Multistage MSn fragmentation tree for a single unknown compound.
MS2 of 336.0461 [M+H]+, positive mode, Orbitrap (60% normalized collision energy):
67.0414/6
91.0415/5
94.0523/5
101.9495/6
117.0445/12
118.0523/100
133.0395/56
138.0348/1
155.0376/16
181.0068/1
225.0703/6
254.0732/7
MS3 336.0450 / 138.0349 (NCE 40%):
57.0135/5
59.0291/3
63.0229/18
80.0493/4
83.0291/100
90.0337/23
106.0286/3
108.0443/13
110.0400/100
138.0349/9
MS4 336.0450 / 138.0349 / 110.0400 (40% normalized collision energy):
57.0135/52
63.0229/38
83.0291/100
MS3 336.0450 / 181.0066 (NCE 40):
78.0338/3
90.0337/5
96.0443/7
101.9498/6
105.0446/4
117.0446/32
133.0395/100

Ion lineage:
C14H11FN3O4S+, minus C7H6N2O3S gives C7H5FNO+, minus CO gives C6H5FN+
C14H11FN3O4S+, minus C7H6FNO2 gives C7H5N2O2S+
formula: C14H10FN3O4S
smiles: O=C(O)c1cc(F)ccc1NS(=O)(=O)c1c[nH]c2ncccc12
